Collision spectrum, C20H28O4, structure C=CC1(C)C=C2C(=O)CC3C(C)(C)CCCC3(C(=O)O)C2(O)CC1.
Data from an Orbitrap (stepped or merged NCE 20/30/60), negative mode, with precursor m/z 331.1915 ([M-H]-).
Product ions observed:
60.9929	3
143.0501	4	C10H7O-
171.0815	3	C12H11O-
197.0967	14	C14H13O-
213.1279	5	C15H17O-
227.1432	4	C16H19O-
239.1433	2	C17H19O-
241.1589	5	C17H21O-
253.1585	3	C18H21O-
269.1899	100	C19H25O-
331.1897	67	C20H27O4-
